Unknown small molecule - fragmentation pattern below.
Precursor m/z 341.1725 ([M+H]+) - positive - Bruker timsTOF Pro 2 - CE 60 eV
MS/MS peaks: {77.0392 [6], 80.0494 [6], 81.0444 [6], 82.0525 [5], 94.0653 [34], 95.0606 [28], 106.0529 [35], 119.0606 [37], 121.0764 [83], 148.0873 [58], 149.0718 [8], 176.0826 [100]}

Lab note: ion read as [M+H]+, so M = 341.1725 - 1.0073 = 340.1652 Da.
Of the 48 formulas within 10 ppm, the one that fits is C17H20N6O2 (+1.3 ppm, RDBE 11).
What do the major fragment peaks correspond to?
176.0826 C9H10N3O+, loss of C8H11N3O
149.0718 C8H9N2O+, loss of C9H12N4O
148.0873 C8H10N3+, loss of C9H11N3O2
121.0764 C7H9N2+, loss of C10H12N4O2
119.0606 C7H7N2+, loss of C10H14N4O2
106.0529 C6H6N2+, loss of C11H15N4O2
95.0606 C5H7N2+, loss of C12H14N4O2
94.0653 C6H8N+, loss of C11H13N5O2
81.0444 C4H5N2+, loss of C13H16N4O2
Formula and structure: C17H20N6O2; N(C(=O)Cc1c(C)nc2cc(=O)[nH]n2c1C)C1CC(c2ncc[nH]2)C1
